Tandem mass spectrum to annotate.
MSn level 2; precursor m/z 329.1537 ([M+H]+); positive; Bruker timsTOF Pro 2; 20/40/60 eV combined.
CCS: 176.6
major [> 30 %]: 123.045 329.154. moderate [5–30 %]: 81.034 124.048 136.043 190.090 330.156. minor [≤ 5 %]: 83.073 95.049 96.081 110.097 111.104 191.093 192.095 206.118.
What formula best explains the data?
C15H24N2O4S
Elucidated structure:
Cc1cc(C(=O)NC2CCN(CCS(C)(=O)=O)CC2)c(C)o1
Molecule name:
N-[1-(2-methanesulfonylethyl)piperidin-4-yl]-2,5-dimethylfuran-3-carboxamide
